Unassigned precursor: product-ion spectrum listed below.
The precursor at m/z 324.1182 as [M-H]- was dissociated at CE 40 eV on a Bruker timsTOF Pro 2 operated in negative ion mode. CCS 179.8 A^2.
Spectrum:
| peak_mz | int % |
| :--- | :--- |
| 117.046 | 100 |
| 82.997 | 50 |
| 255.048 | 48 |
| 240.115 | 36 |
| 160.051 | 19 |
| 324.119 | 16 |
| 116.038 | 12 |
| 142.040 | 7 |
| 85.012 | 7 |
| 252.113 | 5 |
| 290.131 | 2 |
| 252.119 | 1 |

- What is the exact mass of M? 325.1249
- Looking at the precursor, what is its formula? C18H18N3OS-
- Annotate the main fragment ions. 255.048 C13H9N3OS-, 117.046 C7H5N2-, 82.997 C4H3S-
- What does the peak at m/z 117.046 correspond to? C7H5N2-
- Elemental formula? C18H19N3OS
- Elucidated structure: O=C(NC(c1cccs1)C1CCCC1)c1cccc2cn[nH]c12
